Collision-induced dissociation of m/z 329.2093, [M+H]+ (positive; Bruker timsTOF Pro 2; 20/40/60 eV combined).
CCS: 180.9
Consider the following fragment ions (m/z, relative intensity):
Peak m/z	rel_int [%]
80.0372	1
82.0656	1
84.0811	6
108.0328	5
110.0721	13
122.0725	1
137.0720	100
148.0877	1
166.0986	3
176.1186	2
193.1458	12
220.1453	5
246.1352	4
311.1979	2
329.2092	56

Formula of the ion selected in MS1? C17H25N6O+. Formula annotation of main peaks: 220.1453 C12H18N3O+, 193.1458 C10H17N4+, 166.0986 C8H12N3O+, 137.0720 C7H9N2O+, 110.0721 C5H8N3+, 84.0811 C5H10N+. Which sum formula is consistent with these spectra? C17H24N6O. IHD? 9. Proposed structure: CCCc1cc(C(=O)N2CCC(Nc3ccc(C)nn3)CC2)[nH]n1.
